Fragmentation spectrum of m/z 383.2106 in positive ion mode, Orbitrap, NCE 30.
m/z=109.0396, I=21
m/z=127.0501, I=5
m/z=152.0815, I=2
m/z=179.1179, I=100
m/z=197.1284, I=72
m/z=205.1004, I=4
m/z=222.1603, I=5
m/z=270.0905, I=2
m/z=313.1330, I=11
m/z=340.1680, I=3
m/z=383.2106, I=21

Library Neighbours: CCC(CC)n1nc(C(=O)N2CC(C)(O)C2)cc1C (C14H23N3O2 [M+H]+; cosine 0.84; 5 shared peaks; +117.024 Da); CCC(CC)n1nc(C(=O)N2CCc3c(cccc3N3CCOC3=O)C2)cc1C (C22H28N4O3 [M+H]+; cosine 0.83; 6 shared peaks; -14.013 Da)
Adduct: [M+H]+
Formula: C18H30N4O3S
Precursor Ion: C18H31N4O3S+
Smiles: CCC(CC)n1nc(C(=O)N2CCN(C3CCS(=O)(=O)C3)CC2)cc1C
